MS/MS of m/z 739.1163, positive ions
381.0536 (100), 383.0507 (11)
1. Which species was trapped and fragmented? [2M+Na]+
2. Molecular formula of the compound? C17H12ClFN4O2
3. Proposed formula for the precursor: C34H24Cl2F2N8NaO4+
4. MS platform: Bruker timsTOF Pro 2
5. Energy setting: 40 eV
6. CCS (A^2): 269.1
